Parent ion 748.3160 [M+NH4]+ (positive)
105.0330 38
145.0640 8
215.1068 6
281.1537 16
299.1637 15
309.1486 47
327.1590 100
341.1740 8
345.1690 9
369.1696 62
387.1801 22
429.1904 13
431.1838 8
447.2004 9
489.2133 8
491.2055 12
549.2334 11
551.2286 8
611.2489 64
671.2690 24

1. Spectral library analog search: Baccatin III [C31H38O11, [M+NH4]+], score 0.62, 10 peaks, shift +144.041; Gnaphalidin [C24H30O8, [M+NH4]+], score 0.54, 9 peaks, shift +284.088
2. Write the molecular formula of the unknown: C37H46O15
3. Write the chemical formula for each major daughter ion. 671.2690 C35H43O13+, 611.2489 C33H39O11+, 551.2286 C31H35O9+, 549.2334 C28H37O11+, 489.2133 C26H33O9+, 105.0330 C7H5O+
4. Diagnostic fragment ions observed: 105.0330 = benzoyl
5. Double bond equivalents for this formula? 15
6. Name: Kansuinin A
7. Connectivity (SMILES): C=C1C(OC(C)=O)C(OC(=O)c2ccccc2)C(OC(C)=O)C(C)(C)C2OC(O)(C(C)C2=O)C2(OC(C)=O)CC(C)C(OC(C)=O)C2C1OC(C)=O
8. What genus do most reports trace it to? Euphorbia
9. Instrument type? Orbitrap ID-X
10. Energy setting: stepped or merged NCE 15/20
